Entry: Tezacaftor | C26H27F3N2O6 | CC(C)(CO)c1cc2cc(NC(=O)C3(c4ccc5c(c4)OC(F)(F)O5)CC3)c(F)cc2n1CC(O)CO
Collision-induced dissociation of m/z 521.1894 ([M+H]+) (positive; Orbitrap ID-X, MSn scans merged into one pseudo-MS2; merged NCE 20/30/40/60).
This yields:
95.0490:15 103.0541:98 131.0491:100 163.0666:18 197.0408:71 223.0879:36 449.1315:79 521.1896:21
